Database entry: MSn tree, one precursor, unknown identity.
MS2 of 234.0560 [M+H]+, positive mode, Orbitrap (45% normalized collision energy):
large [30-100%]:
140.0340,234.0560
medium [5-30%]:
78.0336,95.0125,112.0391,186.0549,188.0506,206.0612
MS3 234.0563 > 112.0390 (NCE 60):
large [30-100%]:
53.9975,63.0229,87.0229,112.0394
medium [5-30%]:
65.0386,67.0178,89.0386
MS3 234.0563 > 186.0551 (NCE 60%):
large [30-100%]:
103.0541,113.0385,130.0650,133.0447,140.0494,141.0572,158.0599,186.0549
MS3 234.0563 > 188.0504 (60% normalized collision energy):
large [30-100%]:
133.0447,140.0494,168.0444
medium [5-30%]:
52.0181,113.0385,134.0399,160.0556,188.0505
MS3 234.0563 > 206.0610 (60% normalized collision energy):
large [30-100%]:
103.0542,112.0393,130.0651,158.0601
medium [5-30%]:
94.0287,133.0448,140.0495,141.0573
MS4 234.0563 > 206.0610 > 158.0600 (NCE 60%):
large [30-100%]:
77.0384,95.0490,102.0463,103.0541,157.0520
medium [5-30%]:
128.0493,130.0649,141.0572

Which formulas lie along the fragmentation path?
C12H9FNO3+ -(C7H3FO)-> C5H6NO2+
C12H9FNO3+ -(CHFO)-> C11H8NO2+
C12H9FNO3+ -(CH2O2)-> C11H7FNO+
C12H9FNO3+ -(CO)-> C11H9FNO2+
- Top-ranked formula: C12H8FNO3
- Can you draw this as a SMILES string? O=C(O)c1ccc(Oc2ccccc2F)nc1
